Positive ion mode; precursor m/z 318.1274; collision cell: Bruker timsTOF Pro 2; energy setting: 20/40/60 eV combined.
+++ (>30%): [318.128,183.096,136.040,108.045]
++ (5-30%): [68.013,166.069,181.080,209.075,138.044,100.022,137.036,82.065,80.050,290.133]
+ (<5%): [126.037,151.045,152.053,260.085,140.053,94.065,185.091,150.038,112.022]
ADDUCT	[M+H]+
FORMULA	C16H19N3O2S
FRAGMENTS	209.075 C10H13N2OS+, 183.096 C9H15N2S+, 181.080 C9H13N2S+, 166.069 C9H12NS+, 138.044 C6H6N2O2+, 136.040 C7H6NO2+, 108.045 C6H6NO+, 68.013 C3H2NO+
SMILES	Cc1csc(C2CCN(C(=O)c3conc3C3CC3)CC2)n1
